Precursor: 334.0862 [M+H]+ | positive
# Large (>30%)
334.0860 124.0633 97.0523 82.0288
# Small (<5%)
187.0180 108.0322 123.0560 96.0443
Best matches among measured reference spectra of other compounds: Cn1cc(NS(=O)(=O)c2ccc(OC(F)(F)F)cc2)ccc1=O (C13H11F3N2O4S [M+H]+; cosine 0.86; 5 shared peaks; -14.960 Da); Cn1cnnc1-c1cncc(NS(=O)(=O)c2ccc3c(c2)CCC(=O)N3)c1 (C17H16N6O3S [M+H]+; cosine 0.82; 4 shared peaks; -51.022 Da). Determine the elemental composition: C15H15N3O4S. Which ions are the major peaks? 124.0633 C6H8N2O+. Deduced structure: COc1cncc(NS(=O)(=O)c2ccc3c(c2)CCC(=O)N3)c1. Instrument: Bruker timsTOF Pro 2. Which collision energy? 20/40/60 eV combined. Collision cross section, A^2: 183.4.
